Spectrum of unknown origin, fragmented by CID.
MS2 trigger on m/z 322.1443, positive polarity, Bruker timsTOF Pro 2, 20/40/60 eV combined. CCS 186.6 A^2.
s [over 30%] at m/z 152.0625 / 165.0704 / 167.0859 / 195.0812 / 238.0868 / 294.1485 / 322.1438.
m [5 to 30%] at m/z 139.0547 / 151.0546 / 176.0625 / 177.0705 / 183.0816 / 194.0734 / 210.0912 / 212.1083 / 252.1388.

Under [M+H-H2O]+, neutral M equals 322.1443 + 17.0033 = 339.1476 Da.
Candidates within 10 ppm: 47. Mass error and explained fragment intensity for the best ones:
C20H21NO4 +1.6 ppm, 100%
C10H19F2N7O4 +2.7 ppm, 95%
C14H22N5O3P +4.6 ppm, 95%
C13H18FN7O3 +6.1 ppm, 100%
Rather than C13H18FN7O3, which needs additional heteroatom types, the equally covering C20H21NO4 is selected (+1.6 ppm, RDBE 11).
Fragment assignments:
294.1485 C19H20NO2+, loss of carbon monoxide (CO)
252.1388 C17H18NO+, loss of C3H2O2
238.0868 C15H12NO2+, loss of C5H8O
210.0912 C14H12NO+, loss of C6H8O2
195.0812 C14H11O+, loss of C6H9NO2
177.0705 C14H9+, loss of C6H11NO3
167.0859 C13H11+, loss of C7H9NO3
165.0704 C13H9+, loss of C7H11NO3
152.0625 C12H8+, loss of C8H12NO3
Substructure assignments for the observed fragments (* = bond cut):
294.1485 *C(C)(C)CC(=O)Nc1cccc(-c2ccc3c(c2)CCO3)c1
238.0868 *C(=O)Nc1cccc(-c2ccc3c(c2)CCO3)c1
210.0912 *Nc1cccc(-c2ccc3c(c2)CCO3)c1
195.0812 *c1cccc(-c2ccc3c(c2)CCO3)c1
Hence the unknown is CC(C)(CC(=O)Nc1cccc(-c2ccc3c(c2)CCO3)c1)C(=O)O, corresponding to C20H21NO4.
